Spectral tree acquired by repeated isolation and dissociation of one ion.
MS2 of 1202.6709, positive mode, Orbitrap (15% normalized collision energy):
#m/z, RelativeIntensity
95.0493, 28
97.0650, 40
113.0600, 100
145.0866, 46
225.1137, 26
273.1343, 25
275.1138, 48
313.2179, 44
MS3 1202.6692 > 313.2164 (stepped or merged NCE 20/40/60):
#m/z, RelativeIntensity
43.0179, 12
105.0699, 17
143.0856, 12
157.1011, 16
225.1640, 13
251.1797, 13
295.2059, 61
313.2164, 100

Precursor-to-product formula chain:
C60H100NO23+ -(C39H71NO21)-> C21H29O2+
ADDUCT	[M+NH4]+
FORMULA	C60H96O23
SMILES	CC=C(C)C(=O)OC1CC2C(CC=C3CC(OC4CC(OC)C(OC5CC(OC)C(OC6OC(C)C(OC7CC(OC)C(OC8OC(CO)C(O)C(O)C8O)C(C)O7)C(OC)C6O)C(C)O5)C(C)O4)CCC32C)C2(O)CCC(C(C)=O)C12C
NAME	Hoodigoside G
